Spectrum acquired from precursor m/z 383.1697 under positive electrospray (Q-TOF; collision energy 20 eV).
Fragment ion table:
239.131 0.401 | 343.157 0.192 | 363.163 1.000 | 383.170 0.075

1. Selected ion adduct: [M+H]+
2. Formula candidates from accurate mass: C18H21F3N4O2 (+2.0 ppm), C20H27FO4S (+2.7 ppm), C12H23FN6O7 (+3.1 ppm), C11H18F4N10O (+6.0 ppm); 96 CHNOPSFCl formulas within 10 ppm
3. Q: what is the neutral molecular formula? C18H21F3N4O2
4. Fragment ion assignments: 363.163 C18H21F2N4O2+; 343.157 C18H20FN4O2+
5. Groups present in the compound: urea; benzene ring; pyrazole; aryl fluoride
6. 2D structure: Fc1ccc2c(c1)OCCN(C(=O)Nc1cn(CC(C)C)nc1C(F)F)C2
